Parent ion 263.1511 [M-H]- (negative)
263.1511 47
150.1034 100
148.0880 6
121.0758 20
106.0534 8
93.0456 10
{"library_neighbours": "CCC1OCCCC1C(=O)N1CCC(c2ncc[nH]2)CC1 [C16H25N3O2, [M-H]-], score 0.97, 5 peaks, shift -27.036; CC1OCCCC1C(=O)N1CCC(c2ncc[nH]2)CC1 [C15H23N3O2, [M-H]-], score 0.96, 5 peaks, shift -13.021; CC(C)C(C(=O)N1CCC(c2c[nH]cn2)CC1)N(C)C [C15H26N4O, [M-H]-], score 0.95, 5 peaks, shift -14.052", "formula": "C13H20N4O2", "precursor_ion": "C13H19N4O2-", "smiles": "CC(=O)NC(C)C(=O)N1CCC(c2c[nH]cn2)CC1", "name": "N-{1-[4-(1H-imidazol-4-yl)piperidin-1-yl]-1-oxopropan-2-yl}acetamide", "instrument": "Bruker timsTOF Pro 2", "collision_energy": "stepped 20/40/60 eV", "ccs": "169.8"}
